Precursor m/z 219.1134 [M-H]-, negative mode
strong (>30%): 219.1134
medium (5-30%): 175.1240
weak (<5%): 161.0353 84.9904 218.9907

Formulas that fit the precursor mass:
C7H17ClN6 (+1.6 ppm), C12H16N2O2 (-2.3 ppm)
Top-ranked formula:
C12H16N2O2
Which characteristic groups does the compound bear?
carboxylic acid; pyridine; piperidine
What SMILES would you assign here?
CC1CCCN(c2cc(C(=O)O)ccn2)C1
Instrument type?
Orbitrap ID-X
Energy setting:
merged NCE 20/30/60
